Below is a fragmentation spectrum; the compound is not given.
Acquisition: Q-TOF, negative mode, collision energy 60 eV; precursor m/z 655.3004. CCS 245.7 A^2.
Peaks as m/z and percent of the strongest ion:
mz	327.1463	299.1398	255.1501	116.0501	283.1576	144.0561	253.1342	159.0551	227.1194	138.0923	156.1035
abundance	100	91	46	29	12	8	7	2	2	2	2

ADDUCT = [2M-H]-
FORMULA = C17H20N4O3
SMILES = O=C(O)CCC1CCCN(C(=O)c2ccc(-n3ccnn3)cc2)C1
